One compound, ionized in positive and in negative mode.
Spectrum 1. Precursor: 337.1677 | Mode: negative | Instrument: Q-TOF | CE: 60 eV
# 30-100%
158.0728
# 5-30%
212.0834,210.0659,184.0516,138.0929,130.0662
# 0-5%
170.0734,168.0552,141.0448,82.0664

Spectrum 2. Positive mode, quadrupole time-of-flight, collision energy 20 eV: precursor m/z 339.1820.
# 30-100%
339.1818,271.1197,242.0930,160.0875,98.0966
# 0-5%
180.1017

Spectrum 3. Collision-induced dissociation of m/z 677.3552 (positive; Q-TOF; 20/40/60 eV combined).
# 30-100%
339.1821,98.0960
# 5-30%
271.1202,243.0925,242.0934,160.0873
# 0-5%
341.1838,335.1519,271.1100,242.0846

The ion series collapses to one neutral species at 338.1750 from 337.1677 as [M-H]-, 338.1747 from 339.1820 as [M+H]+, 338.1740 from 677.3552 as [2M+H]+.
Question: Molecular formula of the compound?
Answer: C19H22N4O2
Question: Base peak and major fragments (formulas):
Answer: from the [M-H]- precursor, 212.0834 C12H10N3O-, 184.0516 C10H6N3O-, 158.0728 C9H8N3-, 138.0929 C8H12NO-, 130.0662 C9H8N-
Question: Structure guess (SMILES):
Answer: C1(=O)CC(C(=O)Nc2cccc(-c3ccn[nH]3)c2)CN1C1CCCC1
Question: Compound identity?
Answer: 1-cyclopentyl-5-oxo-N-[3-(1H-pyrazol-5-yl)phenyl]pyrrolidine-3-carboxamide
